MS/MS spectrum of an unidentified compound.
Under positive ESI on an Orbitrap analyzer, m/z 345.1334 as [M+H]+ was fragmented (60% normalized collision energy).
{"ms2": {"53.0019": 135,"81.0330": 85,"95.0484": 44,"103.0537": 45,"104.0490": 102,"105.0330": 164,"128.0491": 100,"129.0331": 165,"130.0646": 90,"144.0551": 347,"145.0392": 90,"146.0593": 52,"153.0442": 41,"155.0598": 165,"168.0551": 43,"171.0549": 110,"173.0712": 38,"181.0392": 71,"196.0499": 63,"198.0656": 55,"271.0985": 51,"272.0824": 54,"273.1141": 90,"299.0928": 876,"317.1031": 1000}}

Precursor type [M+H]+; M(neutral) = 345.1334 - 1.0073 = 344.1261 Da.
Formula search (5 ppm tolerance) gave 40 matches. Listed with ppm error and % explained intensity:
C10H14F2N10O2 -2.3 ppm, 73%
C20H16N4O2 -3.5 ppm, 99%
C11H18FN8O2P -3.8 ppm, 96%
C12H18ClFN8O -4.3 ppm, 91%
Parsimony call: C20H16N4O2 (-3.5 ppm, RDBE 15) beats C11H18FN8O2P, which covers the fragments equally but needs more heteroatom kinds.
Interpreting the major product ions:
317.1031 C18H13N4O2+, loss of ethylene (C2H4)
299.0928 C18H11N4O+, loss of ethanol (C2H6O)
53.0019 C3HO+, loss of C17H16N4O
Pieces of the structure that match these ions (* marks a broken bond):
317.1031 *OC(=O)c1cnc2nc(-c3ccccc3)nn2c1-c1ccccc1
299.0928 *C(=O)c1cnc2nc(-c3ccccc3)nn2c1-c1ccccc1
What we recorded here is ethyl 2,7-diphenyl[1,2,4]triazolo[1,5-a]pyrimidine-6-carboxylate, with formula C20H16N4O2 and SMILES CCOC(=O)c1cnc2nc(-c3ccccc3)nn2c1-c1ccccc1.
